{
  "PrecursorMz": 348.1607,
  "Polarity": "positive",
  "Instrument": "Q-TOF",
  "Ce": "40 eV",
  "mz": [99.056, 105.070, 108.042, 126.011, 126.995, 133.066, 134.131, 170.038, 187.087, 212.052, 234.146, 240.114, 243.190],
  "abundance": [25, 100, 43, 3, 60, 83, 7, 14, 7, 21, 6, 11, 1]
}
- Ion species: [M+Na]+
- What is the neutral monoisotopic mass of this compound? 325.1712
- Precursor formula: C17H27NNaO3S+
- Major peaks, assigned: 170.038 C6H11NaO2S+, 105.070 C8H9+
- Label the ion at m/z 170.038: C6H11NaO2S+
- To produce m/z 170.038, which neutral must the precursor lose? C11H16NO
- What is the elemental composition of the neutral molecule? C17H27NO3S
- Number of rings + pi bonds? 5
- Notes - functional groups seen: sulfonamide; benzene ring; piperidine
- 2D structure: Cc1cccc(CS(=O)(=O)N2CCC(OCC(C)C)CC2)c1
